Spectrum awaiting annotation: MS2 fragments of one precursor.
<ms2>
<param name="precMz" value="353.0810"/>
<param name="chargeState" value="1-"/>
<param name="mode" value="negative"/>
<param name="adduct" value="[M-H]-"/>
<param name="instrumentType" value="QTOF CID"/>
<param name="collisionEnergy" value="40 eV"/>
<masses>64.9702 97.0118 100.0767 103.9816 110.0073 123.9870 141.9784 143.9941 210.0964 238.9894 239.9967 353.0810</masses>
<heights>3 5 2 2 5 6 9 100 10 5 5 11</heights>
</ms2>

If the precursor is [M-H]-, then M = 353.0810 + 1.0073 = 354.0883 Da.
formula_candidates=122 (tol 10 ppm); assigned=C13H20F2N2O3S2; error=-0.2 ppm; rdbe=4
Diagnostic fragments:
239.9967 C7H8F2NO2S2-, loss of C6H11NO
143.9941 C2H4F2NO2S-, loss of C11H15NOS
141.9784 C2H2F2NO2S-, loss of C11H17NOS
123.9870 C2H3FNO2S-, loss of C11H16FNOS
97.0118 C5H5S-, loss of C8H14F2N2O3S
64.9702 HO2S-, loss of C13H18F2N2OS
Annotation: CC(C)(C)C(=O)NCCc1ccc(S(=O)(=O)NCC(F)F)s1, C13H20F2N2O3S2
